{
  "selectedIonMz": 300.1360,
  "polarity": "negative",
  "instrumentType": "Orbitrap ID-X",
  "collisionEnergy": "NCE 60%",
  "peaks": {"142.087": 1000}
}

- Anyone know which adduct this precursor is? [M-H]-
- Which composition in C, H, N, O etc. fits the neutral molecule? C16H19N3O3
- Which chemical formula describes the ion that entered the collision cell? C16H18N3O3-
- Any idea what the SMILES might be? CC1(C(=O)O)CCCN(C(=O)Cc2cnn3ccccc23)C1
